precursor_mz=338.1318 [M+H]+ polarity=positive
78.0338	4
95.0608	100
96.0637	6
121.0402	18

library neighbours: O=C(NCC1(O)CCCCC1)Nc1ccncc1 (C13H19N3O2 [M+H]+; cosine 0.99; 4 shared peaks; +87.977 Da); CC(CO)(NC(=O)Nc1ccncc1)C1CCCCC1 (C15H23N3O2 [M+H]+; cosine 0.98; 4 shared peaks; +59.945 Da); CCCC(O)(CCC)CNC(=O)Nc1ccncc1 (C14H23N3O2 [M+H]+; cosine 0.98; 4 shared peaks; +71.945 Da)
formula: C16H17F2N3O3
groups: methoxy; urea; benzene ring; pyridine
smiles: N(C(=O)NCCc1ccc(OC)c(OC(F)F)c1)c1ccncc1
instrument: Bruker timsTOF Pro 2
collision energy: 40 eV
ccs: 174.1
